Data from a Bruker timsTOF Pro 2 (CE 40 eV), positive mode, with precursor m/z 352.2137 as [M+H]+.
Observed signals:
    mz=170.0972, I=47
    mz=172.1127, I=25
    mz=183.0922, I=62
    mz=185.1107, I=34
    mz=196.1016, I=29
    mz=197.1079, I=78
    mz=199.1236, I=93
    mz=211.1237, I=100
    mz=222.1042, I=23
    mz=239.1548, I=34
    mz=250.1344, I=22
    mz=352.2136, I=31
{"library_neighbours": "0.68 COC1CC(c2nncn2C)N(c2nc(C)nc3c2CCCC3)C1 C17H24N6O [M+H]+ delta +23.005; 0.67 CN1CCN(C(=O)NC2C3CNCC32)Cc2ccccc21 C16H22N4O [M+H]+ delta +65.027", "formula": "C20H25N5O", "fragments": "211.1237 C14H15N2+, 199.1236 C13H15N2+, 197.1079 C13H13N2+, 183.0922 C12H11N2+, 170.0972 C12H12N+", "groups": "methoxy, benzene ring, pyridine, pyrrolidine", "smiles": "CCc1c(C)nc2ccccc2c1N1CC(OC)C(c2cn(C)nn2)C1"}
